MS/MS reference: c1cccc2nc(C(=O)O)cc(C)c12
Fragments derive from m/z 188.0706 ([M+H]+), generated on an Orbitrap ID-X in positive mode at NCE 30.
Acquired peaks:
[160.0754,100](C10H10NO+) [142.0649,18](C10H8N+) [188.0705,6](C11H10NO2+) [115.0540,2]
